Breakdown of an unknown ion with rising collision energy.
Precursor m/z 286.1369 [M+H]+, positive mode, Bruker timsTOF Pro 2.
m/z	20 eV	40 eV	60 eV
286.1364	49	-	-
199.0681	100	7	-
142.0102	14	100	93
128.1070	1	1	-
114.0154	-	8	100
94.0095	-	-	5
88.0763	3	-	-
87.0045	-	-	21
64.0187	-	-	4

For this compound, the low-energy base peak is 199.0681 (C9H9F2N2O+) and the high-energy base peak is 114.0154 (C5H2F2N+).
{"fragments": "199.0681 C9H9F2N2O+, 142.0102 C6H2F2NO+, 114.0154 C5H2F2N+", "formula": "C13H17F2N3O2", "smiles": "CC(CNC(=O)c1c(F)cncc1F)N1CCOCC1"}
